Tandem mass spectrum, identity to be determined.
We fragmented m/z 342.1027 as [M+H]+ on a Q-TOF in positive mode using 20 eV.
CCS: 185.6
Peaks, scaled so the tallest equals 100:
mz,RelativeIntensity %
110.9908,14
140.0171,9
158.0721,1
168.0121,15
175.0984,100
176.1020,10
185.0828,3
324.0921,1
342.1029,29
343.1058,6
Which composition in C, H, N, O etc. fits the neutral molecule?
C16H15N5O2S
Best-matching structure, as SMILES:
O=C(CNC(=O)c1ccsc1)Nc1cnn(Cc2ccccn2)c1
